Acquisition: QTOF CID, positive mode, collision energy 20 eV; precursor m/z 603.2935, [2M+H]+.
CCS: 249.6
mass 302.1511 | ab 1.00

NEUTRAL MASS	301.1426
FORMULA	C16H19N3O3
